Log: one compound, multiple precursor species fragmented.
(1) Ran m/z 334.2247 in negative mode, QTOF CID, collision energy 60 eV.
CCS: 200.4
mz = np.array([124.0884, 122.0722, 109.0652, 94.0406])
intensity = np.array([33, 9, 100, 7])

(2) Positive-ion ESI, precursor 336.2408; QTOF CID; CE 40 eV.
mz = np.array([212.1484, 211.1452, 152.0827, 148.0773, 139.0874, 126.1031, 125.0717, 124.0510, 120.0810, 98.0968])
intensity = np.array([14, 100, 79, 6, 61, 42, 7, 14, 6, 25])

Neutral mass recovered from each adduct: 335.2320 from 334.2247 as [M-H]-; 335.2335 from 336.2408 as [M+H]+.
1. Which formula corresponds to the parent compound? C17H29N5O2
2. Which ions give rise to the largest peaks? from the [M+H]+ precursor, 211.1452 C11H19N2O2+, 152.0827 C7H10N3O+, 139.0874 C7H11N2O+, 126.1031 C6H12N3+, 98.0968 C6H12N+
3. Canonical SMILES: CCc1cc(NC(=O)NC2CCN(CC3CCOC3)CC2)n(C)n1
